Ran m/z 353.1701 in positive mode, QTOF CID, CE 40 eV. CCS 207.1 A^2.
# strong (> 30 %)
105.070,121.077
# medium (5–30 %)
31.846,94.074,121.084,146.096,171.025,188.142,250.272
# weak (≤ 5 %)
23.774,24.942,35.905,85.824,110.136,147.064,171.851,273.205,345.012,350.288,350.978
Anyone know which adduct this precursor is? [M+Na]+. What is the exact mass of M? 330.1804. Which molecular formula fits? C16H22N6O2. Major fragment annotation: 147.064 C5H8N4Na+; 121.077 C7H9N2+. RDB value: 9. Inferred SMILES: COC1CC(c2nc(C)n[nH]2)N(C(=O)c2cnn3c2CCCC3)C1.
